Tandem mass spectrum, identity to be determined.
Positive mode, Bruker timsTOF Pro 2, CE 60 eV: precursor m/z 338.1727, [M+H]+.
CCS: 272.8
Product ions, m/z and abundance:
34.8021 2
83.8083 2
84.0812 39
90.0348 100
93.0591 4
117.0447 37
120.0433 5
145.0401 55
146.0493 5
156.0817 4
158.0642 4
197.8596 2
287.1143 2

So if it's [M+H]+, the molecule itself is 338.1727 - 1.0073 = 337.1654 Da.
formula_candidates=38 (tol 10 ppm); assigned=C17H19N7O; error=+0.9 ppm; rdbe=12
Fragment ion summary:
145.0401 C8H5N2O+, loss of C9H15N5
120.0433 C7H6NO+, loss of C10H14N6
117.0447 C7H5N2+, loss of C10H15N5O
90.0348 C6H4N+, loss of C11H16N6O
84.0812 C5H10N+, loss of C12H10N6O; tetrahydropyridinium (piperidine type)
Substructures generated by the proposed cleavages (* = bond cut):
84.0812 *C1CCCN(*)C1
Answer: C17H19N7O, Cc1nccn1C1CCCN(C(=O)c2ccccc2-n2cnnn2)C1
